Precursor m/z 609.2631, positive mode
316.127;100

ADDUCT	[2M+Na]+
NEUTRAL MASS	293.1376
FORMULA	C14H19N3O4
FRAGMENTS	316.127 C14H19N3NaO4+
INSTRUMENT	Bruker timsTOF Pro 2
COLLISION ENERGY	20 eV
CCS	246.5
